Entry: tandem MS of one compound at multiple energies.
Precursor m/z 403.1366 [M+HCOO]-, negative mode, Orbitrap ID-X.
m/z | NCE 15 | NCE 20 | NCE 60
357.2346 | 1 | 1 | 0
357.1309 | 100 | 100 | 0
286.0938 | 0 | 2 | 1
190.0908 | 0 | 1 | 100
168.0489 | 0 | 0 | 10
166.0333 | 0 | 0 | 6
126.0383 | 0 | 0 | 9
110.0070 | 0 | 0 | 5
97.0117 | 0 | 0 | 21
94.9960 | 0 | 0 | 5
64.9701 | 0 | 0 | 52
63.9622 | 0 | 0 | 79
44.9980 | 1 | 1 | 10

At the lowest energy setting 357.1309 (C16H25N2O3S2-) is the base peak; at the highest, 190.0908 (C8H16NO2S-) is.
1. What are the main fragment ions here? 357.1309 C16H25N2O3S2-, 190.0908 C8H16NO2S-, 168.0489 C8H10NOS-, 97.0117 C5H5S-, 64.9701 HO2S-, 63.9622 O2S-
2. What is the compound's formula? C16H26N2O3S2
3. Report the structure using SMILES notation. CC(=O)NCCc1ccc(S(=O)(=O)NC2CCCCCCC2)s1
